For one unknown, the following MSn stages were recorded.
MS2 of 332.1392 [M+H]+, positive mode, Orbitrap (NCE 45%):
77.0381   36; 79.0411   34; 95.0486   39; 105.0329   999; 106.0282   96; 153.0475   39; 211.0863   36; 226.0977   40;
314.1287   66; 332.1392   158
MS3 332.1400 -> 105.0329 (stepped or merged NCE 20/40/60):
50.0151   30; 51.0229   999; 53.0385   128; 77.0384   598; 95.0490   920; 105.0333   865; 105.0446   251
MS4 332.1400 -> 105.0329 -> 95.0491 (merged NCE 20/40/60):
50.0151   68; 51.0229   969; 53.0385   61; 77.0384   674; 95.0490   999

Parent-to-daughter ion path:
C20H18N3O2+ -(C13H13N3O)-> C7H5O+
{"formula": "C20H17N3O2", "smiles": "c1(NC(=O)c2ccccc2)ccc(NC(=O)c2ccncc2)cc1C"}
